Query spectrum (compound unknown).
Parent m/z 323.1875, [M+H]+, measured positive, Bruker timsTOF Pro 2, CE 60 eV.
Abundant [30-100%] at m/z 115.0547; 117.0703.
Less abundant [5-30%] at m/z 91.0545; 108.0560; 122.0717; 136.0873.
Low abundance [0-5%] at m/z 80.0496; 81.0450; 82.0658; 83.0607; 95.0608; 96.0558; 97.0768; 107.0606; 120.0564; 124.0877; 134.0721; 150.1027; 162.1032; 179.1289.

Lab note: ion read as [M+H]+, so M = 323.1875 - 1.0073 = 322.1802 Da.
Taking C19H22N4O from the 24 candidates at 10 ppm (+2.7 ppm error, RDBE 11).
Breaking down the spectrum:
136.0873 C7H10N3+, loss of C12H13NO
122.0717 C6H8N3+, loss of C13H15NO
117.0703 C9H9+, loss of C10H14N4O
115.0547 C9H7+, loss of C10H16N4O
108.0560 C5H6N3+, loss of C14H17NO
91.0545 C7H7+, loss of C12H16N4O; benzyl/tropylium
81.0450 C4H5N2+, loss of C15H18N2O
Structural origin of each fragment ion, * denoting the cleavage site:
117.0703 *C1CCc2ccccc21
115.0547 *C1CCc2ccccc21
91.0545 *Cc1ccccc1*
81.0450 *c1cccnn1
Output: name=1-(2,3-dihydro-1H-indene-1-carbonyl)-4-(pyridazin-3-yl)-1,4-diazepane; formula=C19H22N4O; smiles=O=C(C1CCc2ccccc21)N1CCCN(c2cccnn2)CC1
